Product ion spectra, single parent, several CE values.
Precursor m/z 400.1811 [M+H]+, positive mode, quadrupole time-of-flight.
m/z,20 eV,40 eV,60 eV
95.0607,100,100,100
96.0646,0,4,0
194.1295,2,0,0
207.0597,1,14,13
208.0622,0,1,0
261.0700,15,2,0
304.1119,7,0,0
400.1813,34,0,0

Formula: C20H25N5O2S
Smiles: CCN(Cc1cnn(C)c1)C(=O)CCn1cnc2sc3c(c2c1=O)CCCC3
